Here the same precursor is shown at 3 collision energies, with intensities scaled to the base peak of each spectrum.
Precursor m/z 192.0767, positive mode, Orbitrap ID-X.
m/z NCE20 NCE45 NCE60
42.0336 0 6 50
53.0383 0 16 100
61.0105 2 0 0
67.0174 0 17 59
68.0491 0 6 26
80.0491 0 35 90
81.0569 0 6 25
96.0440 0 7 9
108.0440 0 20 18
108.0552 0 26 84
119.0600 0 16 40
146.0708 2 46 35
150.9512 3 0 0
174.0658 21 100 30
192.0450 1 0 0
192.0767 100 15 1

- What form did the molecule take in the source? [M+H]+
- Assign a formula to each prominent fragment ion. 174.0658 C9H8N3O+; 146.0708 C8H8N3+
- What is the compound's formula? C9H9N3O2
- Can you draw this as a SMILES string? Cc1nc2ccnn2c(C)c1C(=O)O
